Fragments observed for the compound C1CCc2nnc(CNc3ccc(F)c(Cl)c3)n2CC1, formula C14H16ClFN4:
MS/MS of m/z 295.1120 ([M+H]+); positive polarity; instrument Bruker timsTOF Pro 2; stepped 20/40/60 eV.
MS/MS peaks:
<msms>
<pt mass="82.0409" int="3" ann="C3H4N3+"/>
<pt mass="83.0487" int="12" ann="C3H5N3+"/>
<pt mass="95.0299" int="2" ann="C6H4F+"/>
<pt mass="96.0563" int="27" ann="C4H6N3+"/>
<pt mass="96.0816" int="6"/>
<pt mass="122.0407" int="3" ann="C7H5FN+"/>
<pt mass="122.0717" int="5" ann="C6H8N3+"/>
<pt mass="123.0482" int="4" ann="C7H6FN+"/>
<pt mass="123.0792" int="4" ann="C6H9N3+"/>
<pt mass="128.9907" int="2" ann="C6H3ClF+"/>
<pt mass="129.9985" int="4" ann="C6H4ClF+"/>
<pt mass="136.0875" int="5" ann="C7H10N3+"/>
<pt mass="138.1032" int="75" ann="C7H12N3+"/>
<pt mass="150.1033" int="66" ann="C8H12N3+"/>
<pt mass="158.0175" int="22" ann="C7H6ClFN+"/>
<pt mass="295.1130" int="100" ann="C14H17ClFN4+"/>
</msms>
CCS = 167.7
